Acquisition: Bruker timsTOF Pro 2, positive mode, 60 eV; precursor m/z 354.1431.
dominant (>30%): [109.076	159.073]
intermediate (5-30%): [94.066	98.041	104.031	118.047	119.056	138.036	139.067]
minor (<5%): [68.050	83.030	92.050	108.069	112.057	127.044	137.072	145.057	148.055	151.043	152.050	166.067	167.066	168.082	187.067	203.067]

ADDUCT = [M+H]+
FORMULA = C17H18F3N3O2
FRAGMENTS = 166.067 C9H9FNO+; 159.073 C7H9F2N2+; 138.036 C7H5FNO+; 109.076 C6H9N2+; 68.050 C4H6N+
RDBE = 9
SMILES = Cc1nn(C(F)F)c(C)c1CC(=O)N1CC(C)Oc2cc(F)ccc21
